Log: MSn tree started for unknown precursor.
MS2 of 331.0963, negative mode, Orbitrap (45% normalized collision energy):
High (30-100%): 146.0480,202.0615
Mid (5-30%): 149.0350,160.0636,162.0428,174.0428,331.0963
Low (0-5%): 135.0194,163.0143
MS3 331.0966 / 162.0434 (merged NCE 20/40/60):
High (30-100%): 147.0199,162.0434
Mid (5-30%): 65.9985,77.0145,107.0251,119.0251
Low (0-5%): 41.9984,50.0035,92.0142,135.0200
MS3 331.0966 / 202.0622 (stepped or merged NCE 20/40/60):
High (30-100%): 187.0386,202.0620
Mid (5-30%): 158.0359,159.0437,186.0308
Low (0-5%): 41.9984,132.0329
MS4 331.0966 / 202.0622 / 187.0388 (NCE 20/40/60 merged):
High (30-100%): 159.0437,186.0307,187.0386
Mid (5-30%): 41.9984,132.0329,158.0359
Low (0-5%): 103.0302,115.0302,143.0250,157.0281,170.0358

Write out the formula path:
C16H16ClN4O2-, minus C6H8ClN gives C10H8N3O2-, minus CH3 gives C9H5N3O2-
Note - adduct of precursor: [M-H]-
Molecular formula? C16H17ClN4O2
Enter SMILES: CN(Cc1cc(Cl)cn1C)C(=O)c1ccc2[nH]c(=O)n(C)c2c1
